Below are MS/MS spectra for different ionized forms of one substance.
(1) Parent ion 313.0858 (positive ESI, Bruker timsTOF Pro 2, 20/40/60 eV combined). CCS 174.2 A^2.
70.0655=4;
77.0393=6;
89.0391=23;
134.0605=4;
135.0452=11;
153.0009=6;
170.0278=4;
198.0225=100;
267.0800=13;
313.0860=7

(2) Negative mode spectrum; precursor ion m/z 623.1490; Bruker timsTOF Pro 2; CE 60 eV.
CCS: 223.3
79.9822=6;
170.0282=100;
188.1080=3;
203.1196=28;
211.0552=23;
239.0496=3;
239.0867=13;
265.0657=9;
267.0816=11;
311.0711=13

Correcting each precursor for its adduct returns 312.0785 from 313.0858 as [M+H]+; 312.0781 from 623.1490 as [2M-H]-.
FORMULA: C13H16N2O5S
FRAGMENTS: from the [2M-H]- precursor, 170.0282 C7H8NO2S-, 79.9822 H2NO2S-
NAME: (2R)-1-(3-methyl-4-sulfamoylbenzoyl)pyrrolidine-2-carboxylic acid
SMILES: C1(C(=O)O)CCCN1C(=O)c1ccc(S(N)(=O)=O)c(C)c1
